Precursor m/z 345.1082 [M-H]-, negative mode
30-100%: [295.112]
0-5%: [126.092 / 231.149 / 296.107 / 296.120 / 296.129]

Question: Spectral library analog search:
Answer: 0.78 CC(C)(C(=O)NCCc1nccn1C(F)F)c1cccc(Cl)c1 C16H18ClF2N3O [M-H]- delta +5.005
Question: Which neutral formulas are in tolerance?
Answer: C12H27ClN2O3S2 (+0.9 ppm), C15H20F2N2O3S (-2.3 ppm), C10H18ClF3N6O2 (+6.6 ppm), C11H19F4N4O2P (-7.8 ppm); 87 CHNOPSFCl formulas within 10 ppm
Question: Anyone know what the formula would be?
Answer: C15H20F2N2O3S
Question: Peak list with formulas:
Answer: 295.112 C14H19N2O3S-, 231.149 C14H19N2O-, 126.092 C7H12NO-
Question: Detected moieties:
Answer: amide, sulfone, aniline nitrogen, benzene ring
Question: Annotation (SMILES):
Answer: O=C(CCNc1ccccc1S(=O)(=O)C(F)F)NC1CCCC1
Question: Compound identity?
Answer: N-cyclopentyl-3-[(2-difluoromethanesulfonylphenyl)amino]propanamide
Question: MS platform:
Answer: Bruker timsTOF Pro 2
Question: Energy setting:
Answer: 20 eV
Question: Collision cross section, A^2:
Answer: 173.0
